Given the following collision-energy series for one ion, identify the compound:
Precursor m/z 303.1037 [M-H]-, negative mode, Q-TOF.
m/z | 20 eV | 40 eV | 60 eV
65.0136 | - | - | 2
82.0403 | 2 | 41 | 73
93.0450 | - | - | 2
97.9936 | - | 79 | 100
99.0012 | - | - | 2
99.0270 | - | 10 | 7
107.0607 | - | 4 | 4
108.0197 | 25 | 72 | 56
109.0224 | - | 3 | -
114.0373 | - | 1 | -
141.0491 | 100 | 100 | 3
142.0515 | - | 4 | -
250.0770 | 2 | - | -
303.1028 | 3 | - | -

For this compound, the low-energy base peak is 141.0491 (C6H9N2S-) and the high-energy base peak is 97.9936 (C3H2N2S-).
Fragments: 141.0491 C6H9N2S-, 108.0197 C4H2N3O-, 97.9936 C3H2N2S-, 82.0403 C3H4N3-
Formula: C13H16N6OS
Name: 1-[1-(2-cyanoethyl)-1H-pyrazol-3-yl]-3-(4-propyl-1,3-thiazol-2-yl)urea
Smiles: CCCc1csc(NC(=O)Nc2ccn(CCC#N)n2)n1
